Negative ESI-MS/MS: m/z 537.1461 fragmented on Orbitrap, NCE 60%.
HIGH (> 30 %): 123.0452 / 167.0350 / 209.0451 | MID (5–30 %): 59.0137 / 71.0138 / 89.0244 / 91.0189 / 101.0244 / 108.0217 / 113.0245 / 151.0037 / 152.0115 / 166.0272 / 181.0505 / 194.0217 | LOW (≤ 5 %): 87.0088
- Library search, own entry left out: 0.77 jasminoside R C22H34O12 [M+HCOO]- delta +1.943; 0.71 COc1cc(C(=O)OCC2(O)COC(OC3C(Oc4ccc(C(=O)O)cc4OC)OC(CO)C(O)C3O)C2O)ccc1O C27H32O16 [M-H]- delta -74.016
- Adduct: [M+HCOO]-
- Which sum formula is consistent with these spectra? C20H28O14
- Which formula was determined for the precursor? C21H29O16-
- Peak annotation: 209.0451 C10H9O5-; 167.0350 C8H7O4-; 166.0272 C8H6O4-; 152.0115 C7H4O4-; 123.0452 C7H7O2-; 108.0217 C6H4O2-; 71.0138 C3H3O2-; 59.0137 C2H3O2-
- Identify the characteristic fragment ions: 59.0137 = acetate or sugar cross-ring ion
- Please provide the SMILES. COc1cc(C(=O)OCC2OC(OC3(CO)OC(CO)C(O)C3O)C(O)C(O)C2O)ccc1O
- What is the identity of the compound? 6-O-Vanilloylsucrose
